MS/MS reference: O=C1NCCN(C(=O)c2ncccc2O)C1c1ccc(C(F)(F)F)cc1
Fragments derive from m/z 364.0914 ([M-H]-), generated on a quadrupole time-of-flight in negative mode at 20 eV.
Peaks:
**s > 30 %** 364.0910 [C17H13F3N3O3-],321.0850 [C16H12F3N2O2-]
**m 5–30 %** 320.1002 [C16H13F3N3O-],303.0752 [C16H10F3N2O-],293.0896 [C15H12F3N2O-],279.0748 [C14H10F3N2O-]
**w ≤ 5 %** 276.0499
Collision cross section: 192.2
